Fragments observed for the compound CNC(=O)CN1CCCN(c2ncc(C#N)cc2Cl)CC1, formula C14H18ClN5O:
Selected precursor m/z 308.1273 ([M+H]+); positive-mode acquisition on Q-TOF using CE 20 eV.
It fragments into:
mass/charge;abundance;Annotation
129.103;6;C6H13N2O+
180.033;9;C8H7ClN3+
194.049;26;C9H9ClN3+
206.049;21;C10H9ClN3+
249.091;76;C12H14ClN4+
308.128;100;C14H19ClN5O+
Ion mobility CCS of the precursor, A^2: 171.4
